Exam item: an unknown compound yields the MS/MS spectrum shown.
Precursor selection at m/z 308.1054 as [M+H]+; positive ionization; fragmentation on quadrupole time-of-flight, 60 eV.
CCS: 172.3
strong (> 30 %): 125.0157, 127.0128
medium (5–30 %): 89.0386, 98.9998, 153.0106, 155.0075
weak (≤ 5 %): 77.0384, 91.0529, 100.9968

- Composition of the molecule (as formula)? C16H18ClNO3
- Structure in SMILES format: Cc1cc(Cl)ccc1C(=O)N1CCC2(CC1)CC2C(=O)O
